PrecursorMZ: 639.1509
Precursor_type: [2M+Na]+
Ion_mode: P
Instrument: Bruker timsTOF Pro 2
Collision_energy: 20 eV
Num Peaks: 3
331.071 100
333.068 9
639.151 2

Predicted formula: C12H15F3N2O2S. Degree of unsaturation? 5.
